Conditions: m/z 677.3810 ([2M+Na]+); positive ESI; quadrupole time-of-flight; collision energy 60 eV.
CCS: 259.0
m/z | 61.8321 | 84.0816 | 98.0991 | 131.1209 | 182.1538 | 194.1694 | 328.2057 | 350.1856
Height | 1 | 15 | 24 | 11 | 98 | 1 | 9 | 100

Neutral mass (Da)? 327.1947. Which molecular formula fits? C19H25N3O2. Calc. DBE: 9. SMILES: OC1CCCCC1C1CCCN1Cc1nnc(-c2ccccc2)o1.
